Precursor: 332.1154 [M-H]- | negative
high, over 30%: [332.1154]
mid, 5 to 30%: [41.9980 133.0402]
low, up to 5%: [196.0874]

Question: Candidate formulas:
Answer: C18H15N5O2 (+0.3 ppm), C11H25Cl2N3O4 (+1.4 ppm), C10H19N7O4S (+2.3 ppm), C15H21F2NO3S (+5.0 ppm); 28 CHNOPSFCl formulas within 5 ppm
Question: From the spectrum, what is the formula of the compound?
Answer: C18H15N5O2
Question: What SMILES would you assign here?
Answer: Cc1ccn(-c2cccc(NC(=O)c3cc(-c4ccoc4)n[nH]3)c2)n1
Question: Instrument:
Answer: Orbitrap ID-X
Question: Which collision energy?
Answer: NCE 20%
